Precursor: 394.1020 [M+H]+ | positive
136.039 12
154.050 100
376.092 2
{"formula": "C21H16FN3O2S", "fragments": "136.039 C7H6NO2+", "smiles": "Cc1cc(-c2nc3cc(F)ccc3s2)ccc1NC(=O)c1cccn(C)c1=O", "instrument": "Orbitrap ID-X", "collision_energy": "NCE 30%"}
